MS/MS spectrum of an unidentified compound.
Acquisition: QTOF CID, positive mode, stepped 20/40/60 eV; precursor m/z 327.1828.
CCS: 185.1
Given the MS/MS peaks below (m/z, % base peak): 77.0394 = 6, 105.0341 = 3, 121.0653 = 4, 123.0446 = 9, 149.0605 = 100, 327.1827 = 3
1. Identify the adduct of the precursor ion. [M+H]+
2. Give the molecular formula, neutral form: C18H22N4O2
3. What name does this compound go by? 4-cyclopropyl-1-{1-[(2,3-dihydro-1,4-benzodioxin-6-yl)methyl]pyrrolidin-3-yl}-1H-1,2,3-triazole
4. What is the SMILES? c1cc2c(cc1CN1CCC(n3cc(C4CC4)nn3)C1)OCCO2
